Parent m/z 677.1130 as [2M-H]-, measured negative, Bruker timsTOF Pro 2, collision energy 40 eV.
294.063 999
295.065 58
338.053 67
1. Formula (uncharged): C15H17NO4S2
2. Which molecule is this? 5-[(2,3-dimethylphenyl)(methyl)sulfamoyl]-3-methylthiophene-2-carboxylic acid
3. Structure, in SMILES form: Cc1cc(S(=O)(=O)N(C)c2cccc(C)c2C)sc1C(=O)O
